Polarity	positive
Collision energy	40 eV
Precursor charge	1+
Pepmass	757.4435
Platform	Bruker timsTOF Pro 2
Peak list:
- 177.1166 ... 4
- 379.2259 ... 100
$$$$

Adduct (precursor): [2M+H]+. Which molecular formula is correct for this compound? C21H26N6O. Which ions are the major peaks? 379.2259 C21H27N6O+. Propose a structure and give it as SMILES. CC(C)c1nnc2ccc(NC(=O)C3CCCCN3Cc3ccncc3)cn12.
